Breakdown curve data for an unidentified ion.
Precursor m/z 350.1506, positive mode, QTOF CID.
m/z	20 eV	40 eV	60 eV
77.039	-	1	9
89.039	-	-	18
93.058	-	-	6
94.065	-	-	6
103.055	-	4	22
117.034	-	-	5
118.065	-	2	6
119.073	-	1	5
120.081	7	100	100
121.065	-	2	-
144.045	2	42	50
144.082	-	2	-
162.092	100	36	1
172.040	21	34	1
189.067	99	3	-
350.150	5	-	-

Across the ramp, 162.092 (C10H12NO+) is the base peak at the low end and 120.081 (C8H10N+) at the high end.
1. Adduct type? [M+H]+
2. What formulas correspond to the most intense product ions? 189.067 C10H9N2O2+; 172.040 C10H6NO2+; 162.092 C10H12NO+; 144.045 C9H6NO+; 120.081 C8H10N+; 103.055 C8H7+
3. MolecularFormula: C20H19N3O3
4. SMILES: CC(=O)Nc1cccc(C(C)NC(=O)c2cc3ccccc3c(=O)[nH]2)c1
